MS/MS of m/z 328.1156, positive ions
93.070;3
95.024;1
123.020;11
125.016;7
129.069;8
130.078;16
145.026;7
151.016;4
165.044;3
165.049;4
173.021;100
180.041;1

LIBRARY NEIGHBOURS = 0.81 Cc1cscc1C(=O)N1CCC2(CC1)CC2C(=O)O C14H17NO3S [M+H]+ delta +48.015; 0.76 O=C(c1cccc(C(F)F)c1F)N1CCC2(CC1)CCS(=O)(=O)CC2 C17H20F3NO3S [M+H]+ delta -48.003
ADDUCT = [M+H]+
NEUTRAL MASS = 327.1082
FORMULA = C16H16F3NO3
FRAGMENTS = 173.021 C8H4F3O+; 145.026 C7H4F3+; 93.070 C7H9+
RDBE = 8
SMILES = O=C(c1ccc(C(F)F)cc1F)N1CCC2(C(=O)O)CCCC12
INSTRUMENT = Bruker timsTOF Pro 2
COLLISION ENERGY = 40 eV
CCS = 172.3
